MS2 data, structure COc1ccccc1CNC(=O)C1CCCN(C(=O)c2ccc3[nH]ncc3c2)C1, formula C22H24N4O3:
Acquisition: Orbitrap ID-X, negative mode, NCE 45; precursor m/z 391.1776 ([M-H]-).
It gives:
TALL [over 30%]: [41.9981, 98.0607, 242.1292, 285.1354]
MEDIUM [5 to 30%]: [117.0454, 120.0450, 174.0668, 186.0666]
